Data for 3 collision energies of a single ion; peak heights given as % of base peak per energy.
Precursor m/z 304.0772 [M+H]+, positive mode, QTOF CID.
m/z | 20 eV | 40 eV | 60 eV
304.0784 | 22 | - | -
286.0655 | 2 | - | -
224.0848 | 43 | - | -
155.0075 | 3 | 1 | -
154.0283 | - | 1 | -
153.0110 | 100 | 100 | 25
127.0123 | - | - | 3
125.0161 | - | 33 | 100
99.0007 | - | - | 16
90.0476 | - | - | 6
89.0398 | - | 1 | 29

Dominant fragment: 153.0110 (C8H6ClO+) at low energy, 125.0161 (C7H6Cl+) at high energy.
Fragments	224.0848 C12H15ClNO+; 153.0110 C8H6ClO+; 125.0161 C7H6Cl+; 89.0398 C7H5+
Formula	C13H18ClNO3S
Smiles	O=C(NCC(C)(C)S(C)(=O)=O)c1ccc(C)c(Cl)c1
